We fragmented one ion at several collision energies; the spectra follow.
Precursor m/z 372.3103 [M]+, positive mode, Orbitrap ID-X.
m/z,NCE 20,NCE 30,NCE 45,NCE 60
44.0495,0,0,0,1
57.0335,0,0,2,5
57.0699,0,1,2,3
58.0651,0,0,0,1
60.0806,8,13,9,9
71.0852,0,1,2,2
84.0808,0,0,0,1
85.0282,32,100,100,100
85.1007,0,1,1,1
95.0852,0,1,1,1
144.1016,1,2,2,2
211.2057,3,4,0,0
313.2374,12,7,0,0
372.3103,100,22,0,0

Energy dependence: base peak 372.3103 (C21H42NO4+) at low CE -> 85.0282 (C4H5O2+) at high CE.
Question: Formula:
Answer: C21H42NO4+
Question: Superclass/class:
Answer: Organonitrogen compounds / Quaternary ammonium salts
Question: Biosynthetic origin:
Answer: Fatty acids; Fatty esters
Question: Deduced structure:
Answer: CCCCCCCCCCCCCC(=O)OC(CC(=O)O)C[N+](C)(C)C
Question: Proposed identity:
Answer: Tetradecanoylcarnitine
Question: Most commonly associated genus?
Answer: Homo
